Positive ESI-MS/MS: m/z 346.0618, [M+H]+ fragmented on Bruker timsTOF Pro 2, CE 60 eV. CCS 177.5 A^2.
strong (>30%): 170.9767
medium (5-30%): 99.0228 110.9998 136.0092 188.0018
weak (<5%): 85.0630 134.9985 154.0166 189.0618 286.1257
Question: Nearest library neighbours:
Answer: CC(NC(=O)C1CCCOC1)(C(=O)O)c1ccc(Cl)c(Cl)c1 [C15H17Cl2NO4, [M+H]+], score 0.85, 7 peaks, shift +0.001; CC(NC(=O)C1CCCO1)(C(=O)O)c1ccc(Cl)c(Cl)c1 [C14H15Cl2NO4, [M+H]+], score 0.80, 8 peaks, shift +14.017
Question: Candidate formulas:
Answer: C15H17Cl2NO4 (+3.1 ppm), C11H15ClF3N3O2S (+5.7 ppm), C9H16ClN3O9 (-8.6 ppm), C20H6F3N3 (+9.1 ppm); 106 CHNOPSFCl formulas within 10 ppm
Question: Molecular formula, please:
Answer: C15H17Cl2NO4
Question: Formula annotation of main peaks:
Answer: 188.0018 C8H8Cl2N+, 170.9767 C8H5Cl2+, 136.0092 C8H5Cl+, 110.9998 C6H4Cl+
Question: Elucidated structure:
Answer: CC1CC(C(=O)NC(C)(C(=O)O)c2ccc(Cl)c(Cl)c2)CO1
